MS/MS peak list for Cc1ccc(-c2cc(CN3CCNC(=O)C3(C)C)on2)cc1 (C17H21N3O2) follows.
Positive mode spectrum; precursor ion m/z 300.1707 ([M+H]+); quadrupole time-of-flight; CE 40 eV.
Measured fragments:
# peak_mz;relative abundance;assignment
84.082;37;C5H10N+
91.055;33;C7H7+
96.082;14;C6H10N+
112.077;66;C6H10NO+
113.108;100;C6H13N2+
117.071;13;
118.066;19;C8H8N+
120.082;13;
132.082;79;C9H10N+
144.082;88;C10H10N+
158.097;23;
171.094;16;C11H11N2+
172.076;78;C11H10NO+
172.100;31;C11H12N2+
172.113;27;
185.108;14;C12H13N2+
187.124;41;C12H15N2+
189.103;13;C11H13N2O+
215.118;39;C13H15N2O+
229.135;68;C14H17N2O+
